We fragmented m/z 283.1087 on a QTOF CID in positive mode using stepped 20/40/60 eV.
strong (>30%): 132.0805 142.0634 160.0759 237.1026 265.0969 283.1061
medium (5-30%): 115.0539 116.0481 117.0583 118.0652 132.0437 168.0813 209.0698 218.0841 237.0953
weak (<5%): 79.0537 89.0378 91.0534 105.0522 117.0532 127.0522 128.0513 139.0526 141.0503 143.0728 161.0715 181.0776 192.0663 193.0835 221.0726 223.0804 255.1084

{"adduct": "[M+H]+", "formula": "C16H14N2O3", "smiles": "CC1Cc2ccccc2N1C(=O)c1ccc(C(=O)O)nc1"}
